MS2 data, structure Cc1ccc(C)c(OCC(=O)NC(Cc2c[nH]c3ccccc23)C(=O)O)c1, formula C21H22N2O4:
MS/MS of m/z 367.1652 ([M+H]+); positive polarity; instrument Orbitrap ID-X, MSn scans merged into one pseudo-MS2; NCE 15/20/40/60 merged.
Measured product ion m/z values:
ABUNDANT (> 30 %)	321.159, 130.065, 135.080, 105.070, 144.081
LESS ABUNDANT (5–30 %)	188.070, 171.092, 158.084, 115.054, 77.038, 170.060, 146.060, 367.165, 349.154, 118.065, 103.054, 95.049, 142.065, 143.073, 154.065
